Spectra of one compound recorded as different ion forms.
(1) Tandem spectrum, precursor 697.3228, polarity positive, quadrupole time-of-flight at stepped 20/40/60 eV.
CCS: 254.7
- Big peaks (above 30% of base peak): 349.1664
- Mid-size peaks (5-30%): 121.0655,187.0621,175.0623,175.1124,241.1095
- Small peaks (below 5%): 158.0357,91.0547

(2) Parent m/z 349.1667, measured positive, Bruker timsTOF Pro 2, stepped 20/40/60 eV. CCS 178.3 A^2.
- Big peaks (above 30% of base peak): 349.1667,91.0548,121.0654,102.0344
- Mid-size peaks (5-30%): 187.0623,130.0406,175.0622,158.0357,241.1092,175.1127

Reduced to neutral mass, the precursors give 348.1578 from 697.3228 as [2M+H]+, 348.1594 from 349.1667 as [M+H]+.
{"formula": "C20H20N4O2", "fragments": "from the [2M+H]+ precursor, 349.1664 C20H21N4O2+; 187.0621 C9H7N4O+; 175.1124 C12H15O+; 175.0623 C8H7N4O+; 121.0655 C8H9O+", "smiles": "COc1ccccc1C1CCCCN1C(=O)c1nnc2ccccc2n1"}
